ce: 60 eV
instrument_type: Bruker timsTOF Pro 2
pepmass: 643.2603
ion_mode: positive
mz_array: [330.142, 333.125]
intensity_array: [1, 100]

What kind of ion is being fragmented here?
[2M+Na]+
State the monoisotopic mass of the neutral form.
310.1351
Which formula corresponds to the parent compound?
C15H22N2O3S
Precursor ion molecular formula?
C30H44N4NaO6S2+
